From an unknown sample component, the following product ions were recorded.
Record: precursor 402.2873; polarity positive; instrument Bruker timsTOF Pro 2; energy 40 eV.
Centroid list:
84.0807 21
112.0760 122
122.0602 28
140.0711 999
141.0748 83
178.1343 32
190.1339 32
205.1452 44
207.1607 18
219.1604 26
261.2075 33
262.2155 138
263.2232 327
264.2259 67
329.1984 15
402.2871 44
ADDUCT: [M+H]+
FORMULA: C22H35N5O2
SMILES: Cc1cc(CN(CC(C)C)C(=O)C2CCN(C)C(=O)C2)nc(N2CCCCC2)n1
